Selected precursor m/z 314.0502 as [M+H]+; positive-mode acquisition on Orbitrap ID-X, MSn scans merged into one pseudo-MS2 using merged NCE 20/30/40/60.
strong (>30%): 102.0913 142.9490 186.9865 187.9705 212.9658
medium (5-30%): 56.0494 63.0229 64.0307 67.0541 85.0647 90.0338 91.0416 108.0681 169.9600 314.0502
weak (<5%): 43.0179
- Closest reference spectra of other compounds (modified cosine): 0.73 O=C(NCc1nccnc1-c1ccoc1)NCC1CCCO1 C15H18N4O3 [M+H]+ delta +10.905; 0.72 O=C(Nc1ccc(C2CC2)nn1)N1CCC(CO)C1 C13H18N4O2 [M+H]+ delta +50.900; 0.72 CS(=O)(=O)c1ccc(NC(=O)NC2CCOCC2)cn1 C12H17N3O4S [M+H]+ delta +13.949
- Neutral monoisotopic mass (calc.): 313.0426
- Formula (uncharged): C12H16BrN3O2
- Structure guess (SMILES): Cc1nc(NC(=O)NCC2CCCO2)ccc1Br
